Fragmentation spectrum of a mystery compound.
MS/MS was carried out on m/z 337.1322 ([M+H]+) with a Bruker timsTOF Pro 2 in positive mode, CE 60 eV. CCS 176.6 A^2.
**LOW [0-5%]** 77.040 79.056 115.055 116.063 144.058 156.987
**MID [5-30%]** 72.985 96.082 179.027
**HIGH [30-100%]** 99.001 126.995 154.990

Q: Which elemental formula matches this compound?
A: C17H21ClN2O3
Q: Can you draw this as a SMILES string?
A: CC(C)Oc1ccc(Cl)cc1C(=O)N1C2CCC1(C(N)=O)CC2
Q: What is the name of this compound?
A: 7-[5-chloro-2-(propan-2-yloxy)benzoyl]-7-azabicyclo[2.2.1]heptane-1-carboxamide
